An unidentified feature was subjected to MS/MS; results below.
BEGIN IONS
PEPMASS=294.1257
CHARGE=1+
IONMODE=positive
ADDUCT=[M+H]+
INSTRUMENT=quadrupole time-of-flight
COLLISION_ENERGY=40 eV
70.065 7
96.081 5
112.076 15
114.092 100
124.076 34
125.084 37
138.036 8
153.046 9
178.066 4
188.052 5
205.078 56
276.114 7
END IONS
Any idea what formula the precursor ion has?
C14H17FN3O3+
Fragment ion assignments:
205.078 C11H10FN2O+, 125.084 C7H11NO+, 124.076 C7H10NO+, 114.092 C6H12NO+, 112.076 C6H10NO+
Give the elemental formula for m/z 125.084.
C7H11NO+
Lost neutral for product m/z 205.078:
C3H7NO2
Proposed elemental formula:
C14H16FN3O3
Q: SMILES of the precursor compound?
O=C1C(Nc2nc3cc(F)ccc3o2)CCCN1CCO
